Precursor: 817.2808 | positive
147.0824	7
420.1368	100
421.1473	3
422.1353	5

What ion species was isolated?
[2M+Na]+
Give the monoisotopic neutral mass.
397.1460
Proposed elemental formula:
C21H23N3O3S
Unsaturation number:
12
Which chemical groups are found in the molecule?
sulfonamide; benzene ring; pyrazole
Please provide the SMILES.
CC(NS(=O)(=O)CCc1ccc2c(c1)CCO2)c1cccc(-n2cccn2)c1
Which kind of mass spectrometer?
Bruker timsTOF Pro 2
Which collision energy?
60 eV
CCS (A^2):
255.0
